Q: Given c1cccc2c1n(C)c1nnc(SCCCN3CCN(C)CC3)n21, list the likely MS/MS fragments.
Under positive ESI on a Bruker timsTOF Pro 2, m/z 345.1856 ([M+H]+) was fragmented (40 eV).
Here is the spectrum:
70.065=30 "C4H8N+" / 98.084=8 "C5H10N2+" / 98.096=2 "C6H12N+" / 113.108=83 "C6H13N2+" / 141.139=100 "C8H17N2+" / 173.111=2 "C8H17N2S+" / 189.036=3 / 217.054=11 "C10H9N4S+" / 245.086=14 "C12H13N4S+"
Ion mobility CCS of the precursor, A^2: 180.2
